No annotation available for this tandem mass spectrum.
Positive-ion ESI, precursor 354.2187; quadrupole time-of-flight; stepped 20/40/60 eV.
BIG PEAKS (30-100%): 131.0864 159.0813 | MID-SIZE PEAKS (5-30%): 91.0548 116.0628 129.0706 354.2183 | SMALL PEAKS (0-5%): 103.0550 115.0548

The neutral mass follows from [M+H]+ as 354.2187 - 1.0073 = 353.2114 Da.
formula_candidates=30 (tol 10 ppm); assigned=C21H27N3O2; error=+3.1 ppm; rdbe=10
Annotated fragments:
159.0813 C11H11O+, loss of C10H17N3O
131.0864 C10H11+, loss of C11H17N3O2
129.0706 C10H9+, loss of C11H19N3O2
116.0628 C9H8+, loss of C12H20N3O2
91.0548 C7H7+, loss of C14H21N3O2; benzyl/tropylium
Match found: C21H27N3O2 / CC(C)c1nc(C2CCCN(C(=O)c3cccc4c3CCCC4)C2)no1
